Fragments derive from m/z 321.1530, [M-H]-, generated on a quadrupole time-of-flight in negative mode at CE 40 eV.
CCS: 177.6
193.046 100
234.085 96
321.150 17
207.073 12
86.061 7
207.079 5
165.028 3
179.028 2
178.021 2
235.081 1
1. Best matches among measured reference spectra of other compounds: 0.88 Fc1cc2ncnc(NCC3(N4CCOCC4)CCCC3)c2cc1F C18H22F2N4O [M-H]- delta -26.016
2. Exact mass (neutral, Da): 322.1605
3. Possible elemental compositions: C18H26O3S (0.0 ppm), C16H20F2N4O (-0.7 ppm), C11H26N6OS2 (-2.1 ppm); 32 CHNOPSFCl formulas within 10 ppm
4. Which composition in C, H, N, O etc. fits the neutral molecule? C16H20F2N4O
5. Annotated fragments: 234.085 C12H10F2N3-, 207.073 C11H9F2N2-, 165.028 C8H3F2N2-, 86.061 C4H8NO-
6. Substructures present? tertiary amine; benzene ring; morpholine; aryl fluoride
7. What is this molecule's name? 6,7-difluoro-N-[2-methyl-2-(morpholin-4-yl)propyl]quinoxalin-2-amine
8. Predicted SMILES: CC(C)(CNc1cnc2cc(F)c(F)cc2n1)N1CCOCC1
